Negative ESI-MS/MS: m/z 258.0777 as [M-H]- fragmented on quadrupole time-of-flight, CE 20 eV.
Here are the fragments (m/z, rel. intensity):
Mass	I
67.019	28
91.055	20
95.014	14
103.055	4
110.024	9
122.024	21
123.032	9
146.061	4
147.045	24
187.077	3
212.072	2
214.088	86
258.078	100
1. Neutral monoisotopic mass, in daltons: 259.0845
2. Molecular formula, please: C14H13NO4
3. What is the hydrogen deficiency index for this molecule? 9
4. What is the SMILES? O=C(NC(Cc1ccccc1)C(=O)O)c1ccco1
